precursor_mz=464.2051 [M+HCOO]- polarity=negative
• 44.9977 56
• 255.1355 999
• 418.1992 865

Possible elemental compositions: C22H25N7O2 (-0.2 ppm), C14H29N9O4S (+1.4 ppm), C12H31FN7O6P (+2.7 ppm), C21H29N3O6 (+3.0 ppm), C16H35FNO8P (-3.7 ppm); 55 CHNOPSFCl formulas within 5 ppm
Elemental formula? C22H25N7O2
Double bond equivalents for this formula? 14
Inferred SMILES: CCOc1ccccc1NC(=O)N1CCN(c2ccc(Nc3cccnc3)nn2)CC1
Instrument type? Orbitrap ID-X
Collision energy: NCE 15%
